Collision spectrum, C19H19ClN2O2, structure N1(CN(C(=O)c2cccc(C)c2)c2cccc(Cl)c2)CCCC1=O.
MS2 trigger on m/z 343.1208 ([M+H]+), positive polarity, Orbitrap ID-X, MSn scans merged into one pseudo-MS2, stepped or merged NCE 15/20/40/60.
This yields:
41.0386	19
65.0385	10
69.0334	33
70.0650	52
91.0541	13
98.0599	100
119.0490	13
207.0684	10
